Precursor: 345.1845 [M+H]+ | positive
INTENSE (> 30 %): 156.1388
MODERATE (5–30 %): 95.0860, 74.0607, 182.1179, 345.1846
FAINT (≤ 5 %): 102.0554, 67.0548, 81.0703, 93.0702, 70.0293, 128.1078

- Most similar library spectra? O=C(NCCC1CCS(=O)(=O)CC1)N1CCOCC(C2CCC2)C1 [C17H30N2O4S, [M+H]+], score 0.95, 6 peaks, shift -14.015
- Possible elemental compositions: C16H28N2O4S (+0.7 ppm), C15H26FN4O2P (-1.5 ppm), C18H26F2O4 (-7.8 ppm); 49 CHNOPSFCl formulas within 10 ppm
- What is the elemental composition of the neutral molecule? C16H28N2O4S
- Give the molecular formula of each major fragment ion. 156.1388 C9H18NO+, 95.0860 C7H11+, 74.0607 C3H8NO+
- Propose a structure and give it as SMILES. O=C(NCC1CCS(=O)(=O)CC1)N1CCOCC(C2CCC2)C1
- Instrument: Bruker timsTOF Pro 2
- CE: 20/40/60 eV combined
- Collision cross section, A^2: 182.2
